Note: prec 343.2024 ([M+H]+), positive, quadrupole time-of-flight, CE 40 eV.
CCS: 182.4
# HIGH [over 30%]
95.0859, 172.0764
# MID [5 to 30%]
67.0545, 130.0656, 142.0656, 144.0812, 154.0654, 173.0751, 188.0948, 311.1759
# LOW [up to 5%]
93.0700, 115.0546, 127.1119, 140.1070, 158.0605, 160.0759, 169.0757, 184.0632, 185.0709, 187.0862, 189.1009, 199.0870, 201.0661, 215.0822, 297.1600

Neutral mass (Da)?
342.1943
Fragment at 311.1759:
C19H23N2O2+
Chemical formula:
C20H26N2O3
Compute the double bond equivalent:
9
Compound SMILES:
C(CC1(C(=O)NCc2cc(OC)nc3ccccc23)CCCC1)OC
